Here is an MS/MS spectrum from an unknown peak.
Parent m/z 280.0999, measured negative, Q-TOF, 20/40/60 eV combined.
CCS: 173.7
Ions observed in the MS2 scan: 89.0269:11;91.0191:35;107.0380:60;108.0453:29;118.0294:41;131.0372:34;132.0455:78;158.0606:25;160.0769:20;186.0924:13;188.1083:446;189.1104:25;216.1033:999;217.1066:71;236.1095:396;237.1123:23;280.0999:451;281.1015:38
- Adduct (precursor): [M-H]-
- What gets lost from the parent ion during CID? CO2 (carbon dioxide) to 236.1095
- Formula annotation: C14H16FNO4
- Enter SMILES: O=C(CC1CCCCO1)Nc1ccc(C(=O)O)cc1F
- Can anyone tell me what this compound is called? 3-fluoro-4-[2-(oxan-2-yl)acetamido]benzoic acid
